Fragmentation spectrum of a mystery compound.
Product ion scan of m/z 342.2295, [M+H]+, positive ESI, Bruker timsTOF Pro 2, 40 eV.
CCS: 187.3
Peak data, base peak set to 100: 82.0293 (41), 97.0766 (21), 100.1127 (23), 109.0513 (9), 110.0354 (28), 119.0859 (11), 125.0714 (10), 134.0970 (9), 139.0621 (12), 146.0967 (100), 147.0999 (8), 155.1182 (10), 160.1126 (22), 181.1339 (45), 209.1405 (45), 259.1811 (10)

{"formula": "C19H27N5O", "smiles": "Cn1cc(C(=O)NC(CN2CCc3ccccc3C2)C(C)(C)C)nn1"}
